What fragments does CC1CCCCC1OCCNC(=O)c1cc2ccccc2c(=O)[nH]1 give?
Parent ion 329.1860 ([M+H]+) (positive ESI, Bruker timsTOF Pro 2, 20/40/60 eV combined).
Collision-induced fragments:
89.0391 [0.17]
97.1018 [0.04] C7H13+
117.0339 [0.04]
144.0450 [0.82] C9H6NO+
153.0454 [0.03] C10H5N2+
162.0556 [0.05]
171.0562 [0.15] C10H7N2O+
172.0405 [0.34] C10H6NO2+
190.0507 [0.14]
215.0824 [0.48] C12H11N2O2+
233.0934 [1.00] C12H13N2O3+
329.1870 [0.04] C19H25N2O3+
